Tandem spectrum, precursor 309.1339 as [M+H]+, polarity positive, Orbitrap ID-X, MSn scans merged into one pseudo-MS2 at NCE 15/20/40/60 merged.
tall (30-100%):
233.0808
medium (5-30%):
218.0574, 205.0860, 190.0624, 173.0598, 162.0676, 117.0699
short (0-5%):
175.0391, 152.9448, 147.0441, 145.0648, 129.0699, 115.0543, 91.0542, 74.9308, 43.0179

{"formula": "C16H20O6", "fragments": "233.0808 C13H13O4+, 218.0574 C12H10O4+, 205.0860 C12H13O3+, 190.0624 C11H10O3+, 175.0391 C10H7O3+, 173.0598 C11H9O2+, 162.0676 C10H10O2+, 145.0648 C10H9O+", "smiles": "COCCOCCc1c(C)c2cc(OC)c(O)cc2oc1=O"}
